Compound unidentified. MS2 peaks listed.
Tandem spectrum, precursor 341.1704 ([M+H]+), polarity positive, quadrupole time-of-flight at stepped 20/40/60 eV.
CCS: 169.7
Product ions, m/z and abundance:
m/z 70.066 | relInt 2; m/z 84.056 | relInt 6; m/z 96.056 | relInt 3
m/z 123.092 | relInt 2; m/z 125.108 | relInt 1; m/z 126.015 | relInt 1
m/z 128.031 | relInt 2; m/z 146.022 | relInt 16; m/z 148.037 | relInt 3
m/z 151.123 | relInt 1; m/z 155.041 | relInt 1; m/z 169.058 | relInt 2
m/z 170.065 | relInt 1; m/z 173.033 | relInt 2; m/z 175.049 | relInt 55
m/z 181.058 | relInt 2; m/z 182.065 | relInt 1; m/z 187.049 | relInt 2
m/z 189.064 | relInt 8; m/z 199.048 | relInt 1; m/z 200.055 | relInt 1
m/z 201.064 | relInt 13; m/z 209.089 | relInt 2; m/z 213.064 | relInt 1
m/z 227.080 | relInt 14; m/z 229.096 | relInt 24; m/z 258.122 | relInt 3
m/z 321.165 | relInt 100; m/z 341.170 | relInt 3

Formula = C15H19F3N6
Smiles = Cn1nncc1CNC1CCN(c2ccc(C(F)(F)F)cn2)CC1
